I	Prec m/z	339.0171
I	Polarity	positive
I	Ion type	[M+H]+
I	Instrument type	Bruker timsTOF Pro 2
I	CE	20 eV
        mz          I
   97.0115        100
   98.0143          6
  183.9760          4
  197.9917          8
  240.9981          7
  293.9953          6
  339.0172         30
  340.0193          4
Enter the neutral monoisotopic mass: 338.0088
Ion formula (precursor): C14H16BrN2OS+
Which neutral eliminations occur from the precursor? CH3NO (formamide (or NH3 + CO)) to 293.9953
Which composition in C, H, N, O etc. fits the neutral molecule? C14H15BrN2OS
Degrees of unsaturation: 8
Substructures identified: amide; tertiary amine; benzene ring; thiophene; aryl bromide
Which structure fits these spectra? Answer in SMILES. CN(Cc1ccsc1)C(C(N)=O)c1cccc(Br)c1
